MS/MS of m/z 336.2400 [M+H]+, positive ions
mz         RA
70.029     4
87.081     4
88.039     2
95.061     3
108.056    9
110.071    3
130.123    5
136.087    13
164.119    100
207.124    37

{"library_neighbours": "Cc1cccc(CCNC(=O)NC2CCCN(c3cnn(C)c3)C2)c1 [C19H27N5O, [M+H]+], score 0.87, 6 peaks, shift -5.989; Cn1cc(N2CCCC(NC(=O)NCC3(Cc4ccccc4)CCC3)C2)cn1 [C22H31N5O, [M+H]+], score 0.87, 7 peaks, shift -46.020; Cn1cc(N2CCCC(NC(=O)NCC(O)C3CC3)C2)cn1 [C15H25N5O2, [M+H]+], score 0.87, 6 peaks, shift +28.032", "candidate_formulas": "C17H29N5O2 (+1.8 ppm), C15H34N3O3P (-3.1 ppm), C16H33NO6 (+5.8 ppm), C14H33N5O2S (-8.3 ppm), C17H34FNO2S (+9.8 ppm); 11 CHNOPSFCl formulas within 10 ppm", "formula": "C17H29N5O2", "fragments": "207.124 C10H15N4O+; 164.119 C9H14N3+; 136.087 C7H10N3+", "name": "2-ethyl-2-methyl-N-[1-(1-methyl-1H-pyrazol-4-yl)piperidin-3-yl]morpholine-4-carboxamide", "smiles": "CCC1(C)CN(C(=O)NC2CCCN(c3cnn(C)c3)C2)CCO1", "instrument": "Bruker timsTOF Pro 2", "collision_energy": "40 eV", "ccs": "185.6"}
